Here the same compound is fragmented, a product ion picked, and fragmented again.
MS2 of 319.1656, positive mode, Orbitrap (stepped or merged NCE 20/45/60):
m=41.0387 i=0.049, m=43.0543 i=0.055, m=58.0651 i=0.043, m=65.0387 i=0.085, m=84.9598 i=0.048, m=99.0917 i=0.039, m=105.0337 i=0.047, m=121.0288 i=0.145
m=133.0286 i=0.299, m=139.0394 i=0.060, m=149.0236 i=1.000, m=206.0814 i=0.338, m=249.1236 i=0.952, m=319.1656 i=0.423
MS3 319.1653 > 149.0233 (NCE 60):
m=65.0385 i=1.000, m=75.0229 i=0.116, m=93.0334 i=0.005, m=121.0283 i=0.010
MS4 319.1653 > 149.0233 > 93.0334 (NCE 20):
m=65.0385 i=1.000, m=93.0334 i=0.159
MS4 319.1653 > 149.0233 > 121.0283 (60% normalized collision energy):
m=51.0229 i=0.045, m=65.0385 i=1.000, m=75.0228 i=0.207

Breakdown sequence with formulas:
C17H23N2O4+ -(C9H18N2O)-> C8H5O3+ -(C2O2)-> C6H5O+
C17H23N2O4+ -(C9H18N2O)-> C8H5O3+ -(CO)-> C7H5O2+
Determine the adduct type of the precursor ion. [M+H]+. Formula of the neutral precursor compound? C17H22N2O4. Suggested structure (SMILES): CC(C)C(=O)N1CCCN(C(=O)c2cccc(C(=O)O)c2)CC1. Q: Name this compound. 3-[4-(2-methylpropanoyl)-1,4-diazepane-1-carbonyl]benzoic acid.
